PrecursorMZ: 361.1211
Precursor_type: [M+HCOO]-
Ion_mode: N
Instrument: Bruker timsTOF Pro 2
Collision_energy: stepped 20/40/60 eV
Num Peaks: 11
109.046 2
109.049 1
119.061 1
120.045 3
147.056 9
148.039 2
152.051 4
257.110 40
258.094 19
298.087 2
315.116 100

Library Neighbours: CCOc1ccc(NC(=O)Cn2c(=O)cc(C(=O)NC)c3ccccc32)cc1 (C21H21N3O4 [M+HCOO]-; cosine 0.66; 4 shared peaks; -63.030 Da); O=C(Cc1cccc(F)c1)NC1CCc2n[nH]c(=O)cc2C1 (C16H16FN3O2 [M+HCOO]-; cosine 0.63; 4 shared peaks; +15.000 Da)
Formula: C17H17FN2O3
Fragments: 315.116 C17H16FN2O3-, 258.094 C15H13FNO2-, 257.110 C15H14FN2O-, 152.051 C8H7FNO-, 120.045 C7H6NO-
Neutral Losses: CH2O2 (formic acid from the adduct) to 315.116
Smiles: Cc1cc(C(=O)NCc2cccc(OCC(N)=O)c2)ccc1F
Name: N-{[3-(carbamoylmethoxy)phenyl]methyl}-4-fluoro-3-methylbenzamide
